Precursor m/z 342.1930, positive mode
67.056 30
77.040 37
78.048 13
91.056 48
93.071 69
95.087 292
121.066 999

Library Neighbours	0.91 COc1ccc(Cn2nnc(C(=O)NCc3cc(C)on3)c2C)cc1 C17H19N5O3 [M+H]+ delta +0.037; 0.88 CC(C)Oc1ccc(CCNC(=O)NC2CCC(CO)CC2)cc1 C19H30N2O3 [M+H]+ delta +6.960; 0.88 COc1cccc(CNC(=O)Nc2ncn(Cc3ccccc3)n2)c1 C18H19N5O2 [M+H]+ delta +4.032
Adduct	[M+H]+
Formula	C18H23N5O2
Smiles	COc1ccc(Cn2cnc(NC(=O)NC(C3CC3)C3CC3)n2)cc1
Instrument	Bruker timsTOF Pro 2
Collision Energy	40 eV
Ccs	192.3
